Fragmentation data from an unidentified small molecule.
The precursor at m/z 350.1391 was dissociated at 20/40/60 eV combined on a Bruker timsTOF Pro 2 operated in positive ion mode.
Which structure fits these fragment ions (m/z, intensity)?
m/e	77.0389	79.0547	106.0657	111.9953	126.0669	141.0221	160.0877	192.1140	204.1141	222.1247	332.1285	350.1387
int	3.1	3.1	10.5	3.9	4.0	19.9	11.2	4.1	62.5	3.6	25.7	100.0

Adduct [M+H]+ -> M = 350.1391 - 1.0073 = 349.1318 Da
Taking C16H20ClN5O2 from the 70 candidates at 10 ppm (+3.6 ppm error, RDBE 9).
Assigned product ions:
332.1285 C16H19ClN5O+, loss of water (H2O)
192.1140 C10H14N3O+, loss of C6H7ClN2O
160.0877 C9H10N3+, loss of C7H11ClN2O2
141.0221 C6H6ClN2+, loss of C10H15N3O2
126.0669 C5H8N3O+, loss of C11H13ClN2O
111.9953 C5H3ClN+, loss of C11H18N4O2
79.0547 C6H7+, loss of C10H14ClN5O2
77.0389 C6H5+, loss of C10H16ClN5O2
Which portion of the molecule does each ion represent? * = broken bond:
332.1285 *C1CC(c2nnc3n2CCOC3)CC1CNc1ncccc1Cl
192.1140 *C1CC(c2nnc3n2CCOC3)CC1*
141.0221 *CNc1ncccc1Cl
126.0669 *c1nnc2n1CCOC2
The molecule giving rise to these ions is c1ccnc(NCC2CC(c3nnc4n3CCOC4)CC2O)c1Cl (C16H20ClN5O2).
